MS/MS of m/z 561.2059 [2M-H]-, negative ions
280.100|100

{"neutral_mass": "281.1063", "formula": "C14H16FNO4", "instrument": "Bruker timsTOF Pro 2", "collision_energy": "20 eV", "ccs": "228.6"}
